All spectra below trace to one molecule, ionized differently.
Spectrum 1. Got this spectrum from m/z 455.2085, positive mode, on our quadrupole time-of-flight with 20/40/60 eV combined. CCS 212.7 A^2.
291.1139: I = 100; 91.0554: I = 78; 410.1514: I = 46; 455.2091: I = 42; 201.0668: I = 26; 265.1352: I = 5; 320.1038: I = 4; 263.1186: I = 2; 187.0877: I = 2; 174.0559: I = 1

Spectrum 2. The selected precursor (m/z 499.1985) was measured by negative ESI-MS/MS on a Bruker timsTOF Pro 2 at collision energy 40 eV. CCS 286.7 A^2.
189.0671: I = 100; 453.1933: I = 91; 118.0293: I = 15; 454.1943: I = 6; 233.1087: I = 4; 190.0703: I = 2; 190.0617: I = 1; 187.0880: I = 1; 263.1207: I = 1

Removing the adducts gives 454.2012 from 455.2085 as [M+H]+; 454.2003 from 499.1985 as [M+HCOO]-.
{"formula": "C27H26N4O3", "fragments": "from the [M+H]+ precursor, 410.1514 C25H20N3O3+; 291.1139 C18H15N2O2+; 265.1352 C17H17N2O+; 201.0668 C11H9N2O2+; 91.0554 C7H7+", "smiles": "CCNC(=O)c1cccc(NC(=O)c2cn(Cc3ccccc3)nc2-c2cccc(OC)c2)c1"}
